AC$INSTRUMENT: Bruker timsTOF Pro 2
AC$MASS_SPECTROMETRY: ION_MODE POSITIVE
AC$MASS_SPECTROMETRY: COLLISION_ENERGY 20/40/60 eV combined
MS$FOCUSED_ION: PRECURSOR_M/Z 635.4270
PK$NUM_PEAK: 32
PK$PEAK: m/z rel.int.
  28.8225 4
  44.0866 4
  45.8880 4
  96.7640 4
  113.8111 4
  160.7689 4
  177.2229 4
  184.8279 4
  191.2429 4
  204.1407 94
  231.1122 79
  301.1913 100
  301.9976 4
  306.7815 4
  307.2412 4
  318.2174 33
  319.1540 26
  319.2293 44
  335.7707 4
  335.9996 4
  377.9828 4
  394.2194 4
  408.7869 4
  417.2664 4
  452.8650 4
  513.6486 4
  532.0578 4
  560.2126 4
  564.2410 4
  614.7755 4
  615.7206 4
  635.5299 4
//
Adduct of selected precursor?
[2M+H]+
Neutral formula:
C18H27N3O2
Annotate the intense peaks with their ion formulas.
318.2174 C18H28N3O2+, 301.1913 C18H25N2O2+, 231.1122 C13H15N2O2+
Compound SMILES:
Cc1c(NC(C)C(C)C)cccc1C(=O)N1CCCC1C(N)=O
